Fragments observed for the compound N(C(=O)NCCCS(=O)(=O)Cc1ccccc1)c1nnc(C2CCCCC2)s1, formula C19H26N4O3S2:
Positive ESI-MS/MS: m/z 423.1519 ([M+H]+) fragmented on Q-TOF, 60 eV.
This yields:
> 91.054/1000 (C7H7+)
> 184.091/550 (C8H14N3S+)
> 210.071/342 (C9H12N3OS+)
> 75.001/237
> 142.069/129
> 83.086/119 (C6H11+)
> 110.097/105
> 167.065/102 (C8H11N2S+)
> 81.070/89 (C6H9+)
> 186.087/32
> 127.992/31 (C3H2N3OS+)
Collision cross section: 202.6
